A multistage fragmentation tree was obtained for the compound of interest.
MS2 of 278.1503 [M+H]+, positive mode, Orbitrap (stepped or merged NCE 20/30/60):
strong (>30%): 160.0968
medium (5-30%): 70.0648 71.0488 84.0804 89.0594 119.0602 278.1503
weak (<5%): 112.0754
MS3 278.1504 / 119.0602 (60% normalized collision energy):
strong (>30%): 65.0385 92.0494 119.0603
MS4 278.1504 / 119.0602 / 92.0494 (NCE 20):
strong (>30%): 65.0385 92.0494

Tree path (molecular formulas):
C14H20N3O3+, minus C7H13NO3 gives C7H7N2+, minus CHN gives C6H6N+
FORMULA: C14H19N3O3
SMILES: c12ccccc1ncn2CC(C)(CO)NC(=O)C(C)O
